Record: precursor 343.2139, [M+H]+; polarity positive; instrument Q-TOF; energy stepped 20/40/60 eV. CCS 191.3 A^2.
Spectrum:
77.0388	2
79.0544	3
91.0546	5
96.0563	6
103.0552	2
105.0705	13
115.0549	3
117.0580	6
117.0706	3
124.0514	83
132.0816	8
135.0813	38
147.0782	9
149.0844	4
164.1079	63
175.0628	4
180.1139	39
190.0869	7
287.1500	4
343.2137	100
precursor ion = C19H27N4O2+
formula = C19H26N4O2
rdbe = 9
groups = methoxy; urea; benzene ring; pyrazole
smiles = C(C)C(C)n1nc(NC(=O)N2CCc3c(cccc3OC)C2)cc1C
